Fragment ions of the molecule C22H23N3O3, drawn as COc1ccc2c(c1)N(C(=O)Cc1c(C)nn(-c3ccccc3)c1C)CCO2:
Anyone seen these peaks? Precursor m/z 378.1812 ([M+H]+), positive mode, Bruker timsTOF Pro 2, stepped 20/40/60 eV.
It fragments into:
130.0663 [4.2]
143.0723 [3.2]
144.0817 [11.9]
166.0871 [2.4]
168.0818 [2.3]
170.0891 [2.2]
185.1085 [64.8]
213.1032 [5.0]
242.1297 [4.5]
378.1830 [100.0]
CCS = 194.4
